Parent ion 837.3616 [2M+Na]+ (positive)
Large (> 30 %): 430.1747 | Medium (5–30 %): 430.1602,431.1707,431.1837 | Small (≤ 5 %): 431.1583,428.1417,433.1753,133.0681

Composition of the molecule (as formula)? C23H25N3O4. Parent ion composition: C46H50N6NaO8+. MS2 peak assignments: 430.1747 C23H25N3NaO4+. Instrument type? Bruker timsTOF Pro 2. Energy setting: stepped 20/40/60 eV.
